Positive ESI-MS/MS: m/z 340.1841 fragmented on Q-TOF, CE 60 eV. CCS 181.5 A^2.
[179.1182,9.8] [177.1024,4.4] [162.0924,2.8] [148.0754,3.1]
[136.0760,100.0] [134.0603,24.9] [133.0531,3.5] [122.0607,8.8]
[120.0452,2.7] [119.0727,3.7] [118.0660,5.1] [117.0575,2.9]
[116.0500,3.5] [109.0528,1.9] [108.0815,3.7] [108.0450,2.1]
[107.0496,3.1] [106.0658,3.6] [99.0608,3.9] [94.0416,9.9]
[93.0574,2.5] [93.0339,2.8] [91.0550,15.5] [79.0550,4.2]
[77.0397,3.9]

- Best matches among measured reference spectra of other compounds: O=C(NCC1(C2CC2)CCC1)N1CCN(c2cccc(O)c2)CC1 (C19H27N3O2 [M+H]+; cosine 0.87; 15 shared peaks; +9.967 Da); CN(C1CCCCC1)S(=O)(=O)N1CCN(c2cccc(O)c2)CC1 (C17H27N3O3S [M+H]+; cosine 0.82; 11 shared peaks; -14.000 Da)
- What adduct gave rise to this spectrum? [M+H]+
- Calc. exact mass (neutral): 339.1758
- Formulas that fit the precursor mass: C18H27FNO2P (+1.4 ppm), C17H23F2N3O2 (+2.9 ppm), C12H23F6N3O (+6.8 ppm), C14H27F2N3O2S (-7.0 ppm); 30 CHNOPSFCl formulas within 10 ppm
- Formula: C17H23F2N3O2
- Compute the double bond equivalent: 7
- Assigned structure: N1(C(=O)NC2CCCC(F)(F)C2)CCN(c2cccc(O)c2)CC1
